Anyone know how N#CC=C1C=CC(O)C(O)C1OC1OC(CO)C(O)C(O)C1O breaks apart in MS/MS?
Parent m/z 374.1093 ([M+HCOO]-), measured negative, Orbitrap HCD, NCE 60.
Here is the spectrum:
148.0396:999[C8H6NO2-] 146.0239:142[C8H4NO2-] 130.0290:702[C8H4NO-] 121.0288:770[C7H5O2-] 113.0237:150[C5H5O3-] 102.0342:514[C7H4N-] 101.0237:177[C4H5O3-] 93.0339:60[C6H5O-] 85.0288:313[C4H5O2-] 83.0132:69[C4H3O2-] 73.0289:157[C3H5O2-] 71.0132:534[C3H3O2-] 59.0132:419[C2H3O2-] 57.0340:54[C3H5O-] 55.0183:97[C3H3O-] 44.9976:94[CHO2-]
